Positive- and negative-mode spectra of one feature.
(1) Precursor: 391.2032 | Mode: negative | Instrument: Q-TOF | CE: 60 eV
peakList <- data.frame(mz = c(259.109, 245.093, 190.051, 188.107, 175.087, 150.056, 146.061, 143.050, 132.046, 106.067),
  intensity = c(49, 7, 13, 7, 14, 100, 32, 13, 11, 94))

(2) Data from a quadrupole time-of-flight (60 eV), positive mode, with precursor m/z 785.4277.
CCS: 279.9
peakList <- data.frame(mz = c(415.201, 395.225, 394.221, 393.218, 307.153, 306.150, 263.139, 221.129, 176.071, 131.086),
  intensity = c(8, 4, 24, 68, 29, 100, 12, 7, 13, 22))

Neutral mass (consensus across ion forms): 392.2105 from 391.2032 as [M-H]-; 392.2102 from 785.4277 as [2M+H]+
Which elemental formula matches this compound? C24H28N2O3. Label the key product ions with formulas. from the [M-H]- precursor, 259.109 C14H15N2O3-; 175.087 C10H11N2O-; 146.061 C9H8NO-; 143.050 C10H7O-; 106.067 C7H8N-. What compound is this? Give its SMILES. Cc1c(NC(=O)CC2CCCc3ccccc32)cccc1C(=O)N1CCOCC1.
